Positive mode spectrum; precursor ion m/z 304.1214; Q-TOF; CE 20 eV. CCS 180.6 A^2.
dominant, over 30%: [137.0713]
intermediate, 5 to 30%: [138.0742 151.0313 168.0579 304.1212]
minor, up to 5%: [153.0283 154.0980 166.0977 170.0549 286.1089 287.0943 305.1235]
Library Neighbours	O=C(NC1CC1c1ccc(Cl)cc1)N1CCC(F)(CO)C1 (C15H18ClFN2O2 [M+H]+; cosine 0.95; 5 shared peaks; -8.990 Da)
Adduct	[M+H]+
Formula	C16H18ClN3O
Smiles	CCCc1cc(C(=O)NC2CC2c2ccc(Cl)cc2)[nH]n1
Name	N-[(1R,2S)-2-(4-chlorophenyl)cyclopropyl]-3-propyl-1H-pyrazole-5-carboxamide
